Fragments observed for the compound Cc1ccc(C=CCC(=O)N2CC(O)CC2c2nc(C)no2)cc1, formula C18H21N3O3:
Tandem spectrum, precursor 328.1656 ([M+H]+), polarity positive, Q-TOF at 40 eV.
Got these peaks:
(131.0859 100)
(86.0606 60)
(91.0548 19)
(116.0623 15)
(141.0707 14)
(144.0576 13)
(159.0810 8)
(129.0698 6)
